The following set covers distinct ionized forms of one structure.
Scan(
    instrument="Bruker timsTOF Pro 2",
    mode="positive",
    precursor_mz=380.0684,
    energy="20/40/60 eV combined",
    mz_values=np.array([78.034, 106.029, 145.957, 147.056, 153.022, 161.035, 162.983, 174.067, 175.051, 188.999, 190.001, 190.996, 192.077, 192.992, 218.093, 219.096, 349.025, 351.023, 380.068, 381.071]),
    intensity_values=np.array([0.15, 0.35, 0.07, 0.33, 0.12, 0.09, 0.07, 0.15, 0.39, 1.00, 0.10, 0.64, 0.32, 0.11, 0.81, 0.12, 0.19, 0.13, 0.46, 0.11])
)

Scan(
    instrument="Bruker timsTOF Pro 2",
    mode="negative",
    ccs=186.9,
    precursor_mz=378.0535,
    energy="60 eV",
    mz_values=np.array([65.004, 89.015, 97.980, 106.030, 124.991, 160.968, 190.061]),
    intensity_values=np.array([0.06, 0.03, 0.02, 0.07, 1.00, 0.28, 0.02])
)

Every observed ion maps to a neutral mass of 379.0611 from 380.0684 as [M+H]+; 379.0608 from 378.0535 as [M-H]-.
What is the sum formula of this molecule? C16H15Cl2N5O2
Assigned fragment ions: from the [M+H]+ precursor, 218.093 C11H12N3O2+; 192.077 C9H10N3O2+; 188.999 C7H7Cl2N2+; 175.051 C9H7N2O2+; 147.056 C8H7N2O+
Proposed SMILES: Cc1cc(C(=O)NCCNc2ncc(Cl)cc2Cl)c2c(C)noc2n1
Proposed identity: N-{2-[(3,5-dichloropyridin-2-yl)amino]ethyl}-3,6-dimethyl-[1,2]oxazolo[5,4-b]pyridine-4-carboxamide
